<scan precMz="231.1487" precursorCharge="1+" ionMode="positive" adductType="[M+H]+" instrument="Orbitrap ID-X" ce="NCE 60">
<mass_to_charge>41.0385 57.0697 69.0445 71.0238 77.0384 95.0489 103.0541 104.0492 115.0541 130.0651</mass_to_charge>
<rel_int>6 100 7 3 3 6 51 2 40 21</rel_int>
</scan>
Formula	C14H18N2O
Smiles	CC(C)(C)C(=O)N1N=CCC1c1ccccc1
